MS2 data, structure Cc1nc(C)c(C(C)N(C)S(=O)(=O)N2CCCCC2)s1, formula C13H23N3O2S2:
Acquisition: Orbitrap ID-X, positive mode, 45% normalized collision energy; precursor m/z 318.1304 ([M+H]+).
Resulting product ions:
strong (>30%): 114.0372
medium (5-30%): 148.0428 205.1008 155.0638 84.0807 122.0271 141.0607 73.0106 140.0530
